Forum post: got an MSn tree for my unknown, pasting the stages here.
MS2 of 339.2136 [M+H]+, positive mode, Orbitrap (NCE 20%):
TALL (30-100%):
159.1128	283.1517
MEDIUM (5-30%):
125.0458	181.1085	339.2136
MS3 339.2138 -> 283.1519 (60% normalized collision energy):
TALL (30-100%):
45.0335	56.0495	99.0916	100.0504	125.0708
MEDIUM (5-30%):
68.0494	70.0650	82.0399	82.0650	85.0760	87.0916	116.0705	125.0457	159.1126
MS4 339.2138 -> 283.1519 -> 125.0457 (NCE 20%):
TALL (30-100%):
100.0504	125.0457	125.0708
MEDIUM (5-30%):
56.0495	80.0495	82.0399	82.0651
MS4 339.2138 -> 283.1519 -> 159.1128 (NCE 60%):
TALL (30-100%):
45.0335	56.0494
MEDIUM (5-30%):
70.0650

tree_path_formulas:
C15H27N6O3+ -(C4H8)-> C11H19N6O3+ -(C7H14N2O2)-> C4H5N4O+
C15H27N6O3+ -(C4H8)-> C11H19N6O3+ -(C4H4N4O)-> C7H15N2O2+
Q: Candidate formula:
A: C15H26N6O3
Q: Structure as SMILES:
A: COCC(=O)N1CCN(C(=O)NCc2ncnn2C(C)(C)C)CC1
